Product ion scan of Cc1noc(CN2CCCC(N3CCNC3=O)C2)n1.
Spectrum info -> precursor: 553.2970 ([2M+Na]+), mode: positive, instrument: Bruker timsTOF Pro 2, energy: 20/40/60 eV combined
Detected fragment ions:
strong (>30%): 182.130 [C9H16N3O+] 288.142 [C12H19N5NaO2+]
medium (5-30%): 113.059 204.113 [C11H14N3O+]
weak (<5%): 117.092
